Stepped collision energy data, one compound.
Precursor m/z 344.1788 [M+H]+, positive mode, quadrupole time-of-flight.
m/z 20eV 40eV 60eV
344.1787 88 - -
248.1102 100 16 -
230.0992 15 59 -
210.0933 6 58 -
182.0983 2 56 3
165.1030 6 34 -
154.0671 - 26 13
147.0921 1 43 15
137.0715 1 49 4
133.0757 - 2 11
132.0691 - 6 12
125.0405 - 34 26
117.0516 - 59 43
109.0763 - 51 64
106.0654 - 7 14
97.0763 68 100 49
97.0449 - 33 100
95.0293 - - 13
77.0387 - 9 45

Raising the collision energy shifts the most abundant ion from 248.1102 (C11H16F2NO3+) to 97.0449 (C6H6F+).
{"fragments": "248.1102 C11H16F2NO3+, 230.0992 C11H14F2NO2+, 210.0933 C8H14F2NO3+, 182.0983 C7H14F2NO2+, 154.0671 C5H10F2NO2+, 147.0921 C9H11N2+, 137.0715 C7H9N2O+, 133.0757 C8H9N2+", "formula": "C16H23F2N3O3", "name": "N-[(2R,3S)-2-(1,5-dimethyl-1H-pyrazol-4-yl)oxolan-3-yl]-2,2-difluoro-2-(1-hydroxycyclopentyl)acetamide", "smiles": "Cc1c(C2OCCC2NC(=O)C(F)(F)C2(O)CCCC2)cnn1C"}
